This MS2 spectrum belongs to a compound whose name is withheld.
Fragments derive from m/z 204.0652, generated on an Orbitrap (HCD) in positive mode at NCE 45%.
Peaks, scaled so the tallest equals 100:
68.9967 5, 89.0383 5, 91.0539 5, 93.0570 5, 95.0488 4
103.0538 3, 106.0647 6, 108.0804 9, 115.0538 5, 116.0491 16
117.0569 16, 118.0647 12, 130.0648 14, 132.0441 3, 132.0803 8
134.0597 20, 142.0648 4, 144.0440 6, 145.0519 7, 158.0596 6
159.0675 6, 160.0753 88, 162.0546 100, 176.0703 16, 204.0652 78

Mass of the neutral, [M+H]+ basis: 204.0652 - 1.0073 = 203.0579 Da
5 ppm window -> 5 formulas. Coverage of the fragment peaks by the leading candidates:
C9H11F2NS -0.5 ppm, 19%
C11H9NO3 -1.6 ppm, 100%
C6H10ClN5O +2.6 ppm, 32%
C5H10N5O2P +3.5 ppm, 58%
C6H9F4NO2 +4.8 ppm, 0%
The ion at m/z 132.0803 discriminates the candidates: C11H9NO3 gives C9H10N+, while C5H10N5O2P offers no subformula.
Highest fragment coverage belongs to C11H9NO3, which deviates by -1.6 ppm and has RDBE 8.
Assigned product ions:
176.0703 C10H10NO2+, loss of carbon monoxide (CO)
162.0546 C9H8NO2+, loss of C2H2O
160.0753 C10H10NO+, loss of carbon dioxide (CO2)
130.0648 C9H8N+, loss of C2H2O3
118.0647 C8H8N+, loss of C3H2O3
117.0569 C8H7N+, loss of C3H3O3
116.0491 C8H6N+, loss of C3H4O3
Fragmentation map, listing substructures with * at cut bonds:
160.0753 *c1cc(=O)c2ccccc2n1C
Result: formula C11H9NO3, SMILES Cn1c(C(=O)O)cc(=O)c2ccccc21
